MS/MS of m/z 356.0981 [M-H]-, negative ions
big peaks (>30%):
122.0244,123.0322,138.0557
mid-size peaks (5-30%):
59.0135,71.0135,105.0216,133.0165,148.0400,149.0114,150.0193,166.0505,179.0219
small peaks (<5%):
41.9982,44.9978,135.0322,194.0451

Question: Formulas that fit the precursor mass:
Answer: C21H21Cl2N (+0.8 ppm), C9H17F6N5OS (-1.2 ppm), C15H19NO9 (-1.7 ppm), C17H22ClFNO2P (-1.9 ppm), C16H23NO4S2 (-4.1 ppm); 45 CHNOPSFCl formulas within 5 ppm
Question: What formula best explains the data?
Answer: C15H19NO9
Question: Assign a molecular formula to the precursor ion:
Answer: C15H18NO9-
Question: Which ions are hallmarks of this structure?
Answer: 59.0135 = acetate or sugar cross-ring ion
Question: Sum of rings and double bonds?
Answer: 7
Question: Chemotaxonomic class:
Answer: Carbohydrates and carbohydrate conjugates
Question: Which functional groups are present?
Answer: lactam; alcohol; methoxy; glycoside; benzene ring
Question: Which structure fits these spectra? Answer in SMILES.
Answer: COc1ccc2c(c1)OC(OC1OC(CO)C(O)C(O)C1O)C(=O)N2
Question: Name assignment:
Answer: (2S,3R,4S,5S,6R)-2-[[(2R)-3-hydroxy-7-methoxy-2H-1,4-benzoxazin-2-yl]oxy]-6-(hydroxymethyl)oxane-3,4,5-triol
Question: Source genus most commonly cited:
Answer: Zea
Question: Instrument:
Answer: Orbitrap ID-X
Question: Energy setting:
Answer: NCE 60
